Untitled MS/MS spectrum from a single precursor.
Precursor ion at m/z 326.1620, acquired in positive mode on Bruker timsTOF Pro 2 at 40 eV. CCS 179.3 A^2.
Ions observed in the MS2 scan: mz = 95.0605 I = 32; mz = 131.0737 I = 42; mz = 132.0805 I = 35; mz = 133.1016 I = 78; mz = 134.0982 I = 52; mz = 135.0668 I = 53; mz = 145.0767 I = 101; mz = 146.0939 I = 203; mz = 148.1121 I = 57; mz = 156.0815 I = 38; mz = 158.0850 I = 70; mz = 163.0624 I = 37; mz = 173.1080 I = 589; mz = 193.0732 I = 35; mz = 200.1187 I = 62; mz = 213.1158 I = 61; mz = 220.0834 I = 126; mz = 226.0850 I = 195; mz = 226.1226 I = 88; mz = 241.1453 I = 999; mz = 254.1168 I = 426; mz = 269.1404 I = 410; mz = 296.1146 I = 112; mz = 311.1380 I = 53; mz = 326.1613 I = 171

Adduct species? [M+H]+
Give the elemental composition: C17H19N5O2
Determine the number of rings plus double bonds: 11
functional_groups: aniline nitrogen, benzene ring, imidazole, pyrimidine
What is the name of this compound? 8-(2,4-dimethylphenyl)-1,3-dimethyl-1H,2H,3H,4H,6H,7H,8H-imidazo[1,2-g]purine-2,4-dione
Assigned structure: Cc1ccc(N2CCn3c2nc2c3c(=O)n(C)c(=O)n2C)c(C)c1
